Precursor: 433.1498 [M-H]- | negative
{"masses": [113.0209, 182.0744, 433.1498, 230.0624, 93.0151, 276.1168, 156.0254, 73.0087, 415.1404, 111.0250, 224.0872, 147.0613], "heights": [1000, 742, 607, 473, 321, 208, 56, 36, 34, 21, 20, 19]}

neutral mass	434.1573
formula	C23H25ClF2N2O2
smiles	CCc1ccc(Cl)c(CC)c1NC(=O)C1CCN(C(=O)c2ccc(F)cc2F)CC1
instrument	Bruker timsTOF Pro 2
collision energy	40 eV
ccs	204.8
